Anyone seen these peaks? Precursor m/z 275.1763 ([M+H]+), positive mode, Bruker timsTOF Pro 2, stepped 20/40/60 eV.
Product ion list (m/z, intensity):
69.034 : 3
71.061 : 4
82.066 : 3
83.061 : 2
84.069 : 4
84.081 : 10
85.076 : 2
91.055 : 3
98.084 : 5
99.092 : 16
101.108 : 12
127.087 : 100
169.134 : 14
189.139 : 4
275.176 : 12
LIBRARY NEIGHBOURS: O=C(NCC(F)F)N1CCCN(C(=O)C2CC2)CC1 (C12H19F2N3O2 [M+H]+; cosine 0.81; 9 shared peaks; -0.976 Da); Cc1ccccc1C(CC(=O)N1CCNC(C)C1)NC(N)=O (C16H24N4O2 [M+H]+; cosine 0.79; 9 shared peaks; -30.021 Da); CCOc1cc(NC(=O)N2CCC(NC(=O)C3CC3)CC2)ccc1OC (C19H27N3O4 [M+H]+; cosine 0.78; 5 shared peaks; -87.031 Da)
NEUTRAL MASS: 274.1681
FORMULA: C16H22N2O2
FRAGMENTS: 169.134 C9H17N2O+, 127.087 C6H11N2O+, 101.108 C5H13N2+, 99.092 C5H11N2+, 84.081 C5H10N+
SMILES: CC1CN(C(=O)C2CCOC2c2ccccc2)CCN1
